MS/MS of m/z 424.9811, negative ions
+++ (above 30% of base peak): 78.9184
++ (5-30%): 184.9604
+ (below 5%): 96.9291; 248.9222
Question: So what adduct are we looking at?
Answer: [M-H]-
Question: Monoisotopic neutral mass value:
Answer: 425.9885
Question: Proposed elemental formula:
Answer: C16H15BrN2O5S
Question: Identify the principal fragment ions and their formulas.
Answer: 248.9222 C7H6BrO3S-, 184.9604 C7H6BrO-, 78.9184 Br-
Question: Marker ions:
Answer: 78.9184 = bromide
Question: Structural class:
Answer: Benzenoids > Benzene and substituted derivatives > Sulfanilides
Question: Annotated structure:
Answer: c1(OC)ccc(Br)cc1S(=O)(=O)Nc1cc2c(C)noc2cc1OC
Question: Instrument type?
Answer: Orbitrap ID-X
Question: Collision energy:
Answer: NCE 60
